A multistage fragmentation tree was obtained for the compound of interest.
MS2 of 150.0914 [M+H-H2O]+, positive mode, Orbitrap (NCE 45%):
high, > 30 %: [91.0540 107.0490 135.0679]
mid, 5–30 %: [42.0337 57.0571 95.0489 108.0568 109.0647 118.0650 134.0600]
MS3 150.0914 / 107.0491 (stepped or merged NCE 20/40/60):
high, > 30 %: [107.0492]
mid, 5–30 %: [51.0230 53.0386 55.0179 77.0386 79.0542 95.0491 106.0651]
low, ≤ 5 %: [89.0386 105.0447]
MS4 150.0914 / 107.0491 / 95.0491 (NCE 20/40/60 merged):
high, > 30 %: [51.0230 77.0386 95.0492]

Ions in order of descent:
C9H12NO+, minus C2H5N gives C7H7O+, minus C gives C6H7O+
formula	C9H13NO2
np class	Alkaloids / Tyrosine alkaloids
smiles	CNCC(O)c1ccc(O)cc1
name	(-)-Synephrine
main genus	Citrus
